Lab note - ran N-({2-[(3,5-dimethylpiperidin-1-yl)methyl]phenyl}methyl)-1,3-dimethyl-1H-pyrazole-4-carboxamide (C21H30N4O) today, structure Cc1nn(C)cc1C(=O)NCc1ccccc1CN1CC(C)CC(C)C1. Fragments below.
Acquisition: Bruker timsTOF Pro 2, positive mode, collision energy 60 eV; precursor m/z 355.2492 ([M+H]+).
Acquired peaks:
<peaks>
(82.029,2)
(105.070,6)
(123.056,100)
</peaks>
Ion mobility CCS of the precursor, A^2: 189.4
